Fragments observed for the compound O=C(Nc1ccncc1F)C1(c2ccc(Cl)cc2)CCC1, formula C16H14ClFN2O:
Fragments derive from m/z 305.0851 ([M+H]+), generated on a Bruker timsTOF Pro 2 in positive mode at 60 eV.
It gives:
strong (>30%): 101.0392 102.0472 113.0516 [C5H6FN2+] 125.0161 129.0704 [C10H9+] 130.0783 137.0158 [C8H6Cl+]
medium (5-30%): 115.0550
Collision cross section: 172.6
